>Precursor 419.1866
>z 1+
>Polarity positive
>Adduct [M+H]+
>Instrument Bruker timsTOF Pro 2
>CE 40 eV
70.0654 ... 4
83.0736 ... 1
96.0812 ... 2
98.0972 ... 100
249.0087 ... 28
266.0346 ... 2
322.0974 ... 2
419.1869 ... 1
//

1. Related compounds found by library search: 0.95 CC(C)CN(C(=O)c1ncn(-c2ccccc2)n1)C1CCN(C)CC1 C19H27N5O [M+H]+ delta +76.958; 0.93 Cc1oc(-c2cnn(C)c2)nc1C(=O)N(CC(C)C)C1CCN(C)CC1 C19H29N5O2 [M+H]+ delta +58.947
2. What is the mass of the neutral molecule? 418.1787
3. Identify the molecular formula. C19H26N6O3S
4. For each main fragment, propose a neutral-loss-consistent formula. 249.0087 C9H5N4O3S+, 98.0972 C6H12N+, 70.0654 C4H8N+
5. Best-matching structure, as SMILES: CC(C)CN(C(=O)c1ccc2c(c1)S(=O)(=O)Nc1ncnn1-2)C1CCN(C)CC1
